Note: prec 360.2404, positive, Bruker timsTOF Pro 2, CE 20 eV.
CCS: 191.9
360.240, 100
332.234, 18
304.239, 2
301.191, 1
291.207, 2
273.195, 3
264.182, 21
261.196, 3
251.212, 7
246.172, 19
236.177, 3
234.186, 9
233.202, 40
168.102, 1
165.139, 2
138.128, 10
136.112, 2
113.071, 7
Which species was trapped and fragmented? [M+H]+. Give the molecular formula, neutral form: C19H29N5O2. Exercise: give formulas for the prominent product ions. 264.182 C13H22N5O+, 246.172 C13H20N5+, 234.186 C15H24NO+, 233.202 C15H25N2+, 138.128 C9H16N+. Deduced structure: CC1CC(C(=O)N2CCC3(CCC3)C(CNC(=O)c3cn(C)nn3)C2)C1.
